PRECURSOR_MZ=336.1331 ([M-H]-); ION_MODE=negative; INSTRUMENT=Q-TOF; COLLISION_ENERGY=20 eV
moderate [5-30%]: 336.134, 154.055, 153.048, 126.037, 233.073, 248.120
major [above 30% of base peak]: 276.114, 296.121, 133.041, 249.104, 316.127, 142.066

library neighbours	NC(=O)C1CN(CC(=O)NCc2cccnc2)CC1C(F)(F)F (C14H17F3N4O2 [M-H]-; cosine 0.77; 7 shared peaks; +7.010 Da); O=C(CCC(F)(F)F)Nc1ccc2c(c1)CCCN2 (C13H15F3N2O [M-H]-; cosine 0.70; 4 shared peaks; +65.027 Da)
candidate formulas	C17H18F3N3O (+0.5 ppm), C13H24ClF4NO2 (-8.3 ppm), C9H19F4N5O4 (+9.1 ppm); 50 CHNOPSFCl formulas within 10 ppm
formula	C17H18F3N3O
fragments	316.127 C17H16F2N3O-; 296.121 C17H15FN3O-; 276.114 C17H14N3O-; 249.104 C16H13N2O-; 142.066 C10H8N-
smiles	C(#N)c1cccc(C2(NC(=O)C3CN(C)CC3C(F)(F)F)CC2)c1
